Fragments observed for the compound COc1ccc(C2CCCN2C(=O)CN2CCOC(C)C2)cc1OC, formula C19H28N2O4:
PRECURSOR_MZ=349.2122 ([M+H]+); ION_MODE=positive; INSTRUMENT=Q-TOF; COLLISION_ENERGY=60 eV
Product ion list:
m/z 70.0652 (16);
m/z 72.0810 (4);
m/z 84.0808 (24);
m/z 86.0963 (6);
m/z 96.0810 (15);
m/z 99.0680 (10);
m/z 114.0917 (100);
m/z 126.1278 (8)
CCS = 186.1
